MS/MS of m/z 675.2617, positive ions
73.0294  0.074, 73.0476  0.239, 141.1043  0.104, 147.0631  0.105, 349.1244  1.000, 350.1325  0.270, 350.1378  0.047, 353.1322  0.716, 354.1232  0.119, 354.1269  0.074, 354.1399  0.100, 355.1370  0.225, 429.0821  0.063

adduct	[2M+Na]+
neutral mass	326.1354
formula	C15H17F3N4O
groups	amide; pyridine; trifluoromethyl
smiles	O=C(NCc1nnc2ccccn12)C1CCCC(C(F)(F)F)C1
name	N-({[1,2,4]triazolo[4,3-a]pyridin-3-yl}methyl)-3-(trifluoromethyl)cyclohexane-1-carboxamide
instrument	Bruker timsTOF Pro 2
collision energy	20/40/60 eV combined
ccs	243.1
